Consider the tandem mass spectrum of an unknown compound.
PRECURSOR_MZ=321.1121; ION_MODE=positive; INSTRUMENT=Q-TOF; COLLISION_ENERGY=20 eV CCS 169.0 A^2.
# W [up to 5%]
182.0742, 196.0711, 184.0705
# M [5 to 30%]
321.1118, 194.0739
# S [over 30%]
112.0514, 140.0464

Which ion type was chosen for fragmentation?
[M+H]+
Neutral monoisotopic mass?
320.1040
Calculated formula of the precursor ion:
C15H18ClN4O2+
Peak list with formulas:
194.0739 C11H13ClN+; 182.0742 C10H13ClN+; 112.0514 C4H6N3O+
Which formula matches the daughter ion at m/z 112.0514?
C4H6N3O+
Q: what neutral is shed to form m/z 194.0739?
C4H5N3O2
Which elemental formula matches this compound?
C15H17ClN4O2
How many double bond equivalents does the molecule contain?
9
Detected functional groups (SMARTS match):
amide; benzene ring; aryl chloride
Structure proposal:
Cc1ccc(Cl)c2c1CCCN2C(=O)Cn1ncn(C)c1=O
